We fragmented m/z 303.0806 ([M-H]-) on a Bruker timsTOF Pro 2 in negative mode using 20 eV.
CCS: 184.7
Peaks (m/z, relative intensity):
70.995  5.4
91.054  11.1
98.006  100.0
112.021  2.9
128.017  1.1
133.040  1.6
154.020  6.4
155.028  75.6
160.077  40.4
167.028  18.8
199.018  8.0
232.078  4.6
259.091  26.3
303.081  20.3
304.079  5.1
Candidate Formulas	C15H16N2O3S (-0.9 ppm), C9H22Cl2N4OS (-4.1 ppm), C10H14ClFN6O2 (+9.2 ppm); 58 CHNOPSFCl formulas within 10 ppm
Formula	C15H16N2O3S
Smiles	Cc1ncsc1C(=O)N(CCc1ccccc1)CC(=O)O
Name	2-[1-(4-methyl-1,3-thiazol-5-yl)-N-(2-phenylethyl)formamido]acetic acid
